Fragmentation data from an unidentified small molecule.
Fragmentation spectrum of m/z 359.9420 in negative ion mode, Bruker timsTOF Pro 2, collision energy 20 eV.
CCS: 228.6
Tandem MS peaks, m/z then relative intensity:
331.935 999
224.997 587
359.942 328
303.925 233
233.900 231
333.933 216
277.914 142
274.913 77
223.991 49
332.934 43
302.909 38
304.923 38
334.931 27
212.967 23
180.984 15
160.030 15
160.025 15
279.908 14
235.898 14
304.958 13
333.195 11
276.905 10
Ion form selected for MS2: [M-H]-. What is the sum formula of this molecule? C9H8BrN5O4S. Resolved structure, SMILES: Cn1nnc(NS(=O)(=O)c2ccc(Br)c(C(=O)O)c2)n1.
